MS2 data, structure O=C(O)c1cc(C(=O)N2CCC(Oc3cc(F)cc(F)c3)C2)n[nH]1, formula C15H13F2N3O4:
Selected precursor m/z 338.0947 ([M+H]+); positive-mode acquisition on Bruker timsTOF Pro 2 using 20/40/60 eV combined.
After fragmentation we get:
65.0027;33(C4HO+) 70.0658;127(C4H8N+) 92.9979;154 106.0661;26 121.0038;885(C5HN2O2+)
127.0355;40(C7H5F2+) 139.0145;373 190.0621;56 200.0888;85(C10H12F2NO+) 208.0716;60(C9H10N3O3+)
236.0887;53 320.0850;421(C15H12F2N3O3+) 338.0957;999(C15H14F2N3O4+)
CCS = 179.2
